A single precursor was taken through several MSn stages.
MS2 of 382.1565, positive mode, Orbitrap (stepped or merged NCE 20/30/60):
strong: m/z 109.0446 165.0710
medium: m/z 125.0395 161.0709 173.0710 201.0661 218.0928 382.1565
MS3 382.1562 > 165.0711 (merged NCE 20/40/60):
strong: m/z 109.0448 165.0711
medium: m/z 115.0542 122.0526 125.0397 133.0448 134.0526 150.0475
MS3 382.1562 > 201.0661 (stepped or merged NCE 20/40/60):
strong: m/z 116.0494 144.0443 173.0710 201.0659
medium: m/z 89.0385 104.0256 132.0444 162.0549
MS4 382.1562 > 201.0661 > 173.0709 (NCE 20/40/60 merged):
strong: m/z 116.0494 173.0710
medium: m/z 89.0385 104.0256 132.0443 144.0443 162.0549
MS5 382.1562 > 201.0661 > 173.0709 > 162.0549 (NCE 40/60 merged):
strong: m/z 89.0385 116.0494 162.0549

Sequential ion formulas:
C21H21FN3O3+ -(C11H11N3O2)-> C10H10FO+
C21H21FN3O3+ -(C10H12FNO)-> C11H9N2O2+ -(CO)-> C10H9N2O+
Question: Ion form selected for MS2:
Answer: [M+H]+
Question: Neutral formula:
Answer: C21H20FN3O3
Question: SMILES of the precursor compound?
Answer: COc1cc2c(cc1F)CCC2NC(=O)Cn1c(C)nc2ccccc2c1=O
